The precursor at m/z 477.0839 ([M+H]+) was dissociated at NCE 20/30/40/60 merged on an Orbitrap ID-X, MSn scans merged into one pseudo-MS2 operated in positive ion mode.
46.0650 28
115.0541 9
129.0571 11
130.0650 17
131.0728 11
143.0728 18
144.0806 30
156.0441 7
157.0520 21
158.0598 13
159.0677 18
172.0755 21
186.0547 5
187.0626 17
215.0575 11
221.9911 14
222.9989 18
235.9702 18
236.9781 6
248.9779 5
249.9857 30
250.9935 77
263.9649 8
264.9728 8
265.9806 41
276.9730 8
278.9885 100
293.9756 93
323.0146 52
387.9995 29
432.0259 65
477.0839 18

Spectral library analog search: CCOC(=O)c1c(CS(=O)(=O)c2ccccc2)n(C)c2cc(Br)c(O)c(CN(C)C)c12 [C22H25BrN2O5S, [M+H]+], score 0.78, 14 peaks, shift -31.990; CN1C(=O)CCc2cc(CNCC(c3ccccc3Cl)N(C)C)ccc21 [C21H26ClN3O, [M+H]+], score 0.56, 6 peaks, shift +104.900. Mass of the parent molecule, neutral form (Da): 476.0769. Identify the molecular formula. C22H25BrN2O3S. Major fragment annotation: 432.0259 C20H19BrNO3S+; 387.9995 C18H15BrNO2S+; 293.9756 C12H9BrNO3+; 265.9806 C11H9BrNO2+; 249.9857 C11H9BrNO+. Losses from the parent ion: C2H7N (dimethylamine or ethylamine) to 432.0259. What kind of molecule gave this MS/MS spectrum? Indoles and derivatives / Indolecarboxylic acids and derivatives. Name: Arbidol. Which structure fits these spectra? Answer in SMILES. CCOC(=O)c1c(CSc2ccccc2)n(C)c2cc(Br)c(O)c(CN(C)C)c12.
